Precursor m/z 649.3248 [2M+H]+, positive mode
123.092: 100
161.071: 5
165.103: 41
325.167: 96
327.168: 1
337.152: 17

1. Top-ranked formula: C18H20N4O2
2. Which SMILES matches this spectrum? Cc1n[nH]c(C)c1C(C)Cc1nc(-c2ccc3c(c2)CCO3)no1
3. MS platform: Bruker timsTOF Pro 2
4. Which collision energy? 40 eV
5. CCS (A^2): 239.3
